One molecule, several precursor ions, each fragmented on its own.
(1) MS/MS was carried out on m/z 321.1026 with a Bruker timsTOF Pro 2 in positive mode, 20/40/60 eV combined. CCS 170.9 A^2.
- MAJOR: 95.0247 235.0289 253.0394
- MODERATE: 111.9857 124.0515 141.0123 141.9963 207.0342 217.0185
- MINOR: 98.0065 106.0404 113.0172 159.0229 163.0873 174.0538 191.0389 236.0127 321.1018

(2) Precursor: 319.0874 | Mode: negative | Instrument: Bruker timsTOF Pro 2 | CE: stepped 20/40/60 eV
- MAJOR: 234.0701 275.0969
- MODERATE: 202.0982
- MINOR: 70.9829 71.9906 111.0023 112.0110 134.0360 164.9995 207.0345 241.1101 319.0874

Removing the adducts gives 320.0953 from 321.1026 as [M+H]+; 320.0947 from 319.0874 as [M-H]-.
Identify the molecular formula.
C14H16N4O3S
Which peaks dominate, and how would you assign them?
from the [M+H]+ precursor, 253.0394 C9H9N4O3S+, 235.0289 C9H7N4O2S+, 141.9963 C5H4NO2S+, 141.0123 C5H5N2OS+, 95.0247 C4H3N2O+
Structure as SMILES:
O=C(O)c1csc(CNC(=O)c2ccnn2C2CCCC2)n1
